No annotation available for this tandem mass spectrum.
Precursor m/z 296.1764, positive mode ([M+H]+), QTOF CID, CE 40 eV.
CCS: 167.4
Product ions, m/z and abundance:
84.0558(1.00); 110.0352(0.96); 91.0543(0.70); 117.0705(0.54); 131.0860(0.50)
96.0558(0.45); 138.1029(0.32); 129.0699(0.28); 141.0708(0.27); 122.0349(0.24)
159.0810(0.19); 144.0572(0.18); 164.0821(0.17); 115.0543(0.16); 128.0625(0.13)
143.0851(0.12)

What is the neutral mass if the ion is [M+H]+? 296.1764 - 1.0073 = 295.1691 Da.
formula_candidates=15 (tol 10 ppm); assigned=C18H21N3O; error=+2.2 ppm; rdbe=10
Reading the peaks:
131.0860 C10H11+, loss of C8H11N3O
117.0705 C9H9+, loss of C9H13N3O
110.0352 C4H4N3O+, loss of C14H18
91.0543 C7H7+, loss of C11H15N3O; benzyl/tropylium
84.0558 C3H6N3+, loss of C15H16O
For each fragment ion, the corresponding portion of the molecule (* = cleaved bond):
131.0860 *CC1CC1c1ccccc1
117.0705 *C1CC1c1ccccc1
110.0352 *C(=O)Nc1ccnn1*
91.0543 *C(*)c1ccccc1
We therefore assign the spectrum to c1(NC(=O)CC2CC2c2ccccc2)ccnn1CC1CC1, a compound of formula C18H21N3O.
